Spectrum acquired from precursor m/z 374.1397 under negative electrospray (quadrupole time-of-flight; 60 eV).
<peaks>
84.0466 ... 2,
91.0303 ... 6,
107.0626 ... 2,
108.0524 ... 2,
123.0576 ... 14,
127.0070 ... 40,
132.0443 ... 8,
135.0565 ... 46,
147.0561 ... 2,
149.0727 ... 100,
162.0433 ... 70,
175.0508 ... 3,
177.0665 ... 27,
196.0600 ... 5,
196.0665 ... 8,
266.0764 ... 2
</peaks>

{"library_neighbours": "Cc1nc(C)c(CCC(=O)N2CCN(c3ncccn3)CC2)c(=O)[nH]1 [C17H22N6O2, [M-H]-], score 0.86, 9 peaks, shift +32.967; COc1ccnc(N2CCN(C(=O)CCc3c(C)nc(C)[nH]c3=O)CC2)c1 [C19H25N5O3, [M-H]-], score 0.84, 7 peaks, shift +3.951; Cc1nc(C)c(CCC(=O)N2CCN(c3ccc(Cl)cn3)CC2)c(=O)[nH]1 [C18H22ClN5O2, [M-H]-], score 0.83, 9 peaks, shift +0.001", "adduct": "[M-H]-", "neutral_mass": "375.1462", "candidate_formulas": "C13H25ClF3N5S (-0.4 ppm), C18H22ClN5O2 (+2.1 ppm), C11H18F5N7O2 (+7.4 ppm); 91 CHNOPSFCl formulas within 10 ppm", "formula": "C18H22ClN5O2", "precursor_ion": "C18H21ClN5O2-", "fragments": "196.0665 C9H11ClN3-, 177.0665 C9H9N2O2-, 175.0508 C9H7N2O2-, 149.0727 C8H9N2O-, 135.0565 C7H7N2O-, 132.0443 C8H6NO-, 127.0070 C5H4ClN2-, 91.0303 C5H3N2-", "smiles": "Cc1nc(C)c(CCC(=O)N2CCN(c3ncccc3Cl)CC2)c(=O)[nH]1"}
